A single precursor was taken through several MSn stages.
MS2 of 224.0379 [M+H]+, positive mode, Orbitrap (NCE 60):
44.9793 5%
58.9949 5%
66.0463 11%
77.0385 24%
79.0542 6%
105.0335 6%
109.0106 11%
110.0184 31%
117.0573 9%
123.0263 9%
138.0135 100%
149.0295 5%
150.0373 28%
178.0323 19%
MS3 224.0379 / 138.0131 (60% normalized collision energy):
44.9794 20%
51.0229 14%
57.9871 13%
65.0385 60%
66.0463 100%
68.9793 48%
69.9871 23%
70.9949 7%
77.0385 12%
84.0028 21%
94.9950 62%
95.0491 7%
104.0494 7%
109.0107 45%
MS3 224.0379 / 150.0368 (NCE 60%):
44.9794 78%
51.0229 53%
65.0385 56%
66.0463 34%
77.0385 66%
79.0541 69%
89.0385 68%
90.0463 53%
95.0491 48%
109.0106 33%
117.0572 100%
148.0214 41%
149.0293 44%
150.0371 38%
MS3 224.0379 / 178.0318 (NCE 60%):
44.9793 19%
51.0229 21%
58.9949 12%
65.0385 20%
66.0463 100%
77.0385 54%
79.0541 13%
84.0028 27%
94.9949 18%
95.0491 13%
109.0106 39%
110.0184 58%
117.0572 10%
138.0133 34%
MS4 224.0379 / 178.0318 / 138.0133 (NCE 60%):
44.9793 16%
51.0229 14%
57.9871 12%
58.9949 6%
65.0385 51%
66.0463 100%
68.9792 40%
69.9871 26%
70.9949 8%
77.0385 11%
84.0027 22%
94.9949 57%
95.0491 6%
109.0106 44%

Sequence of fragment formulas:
C10H10NO3S+, minus C2H2O3 gives C8H8NS+
C10H10NO3S+, minus CH2O2 gives C9H8NOS+, minus C2H2N gives C7H6OS+
{"formula": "C10H9NO3S", "smiles": "Cc1sc(CC(=O)O)nc1-c1ccco1"}
